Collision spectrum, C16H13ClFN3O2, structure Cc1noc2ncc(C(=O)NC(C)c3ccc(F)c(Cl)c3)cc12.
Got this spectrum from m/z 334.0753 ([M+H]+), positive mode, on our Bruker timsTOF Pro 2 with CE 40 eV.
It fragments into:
INTERMEDIATE [5-30%] | 80.050 107.061 [C6H7N2+] 108.045 121.042 123.055 135.056 [C7H7N2O+] 137.016 157.022 [C8H7ClF+]
DOMINANT [above 30% of base peak] | 78.034 82.029 105.045 [C6H5N2+] 106.029 124.040 133.040 136.040 150.067 151.051 163.051 [C8H7N2O2+] 178.062
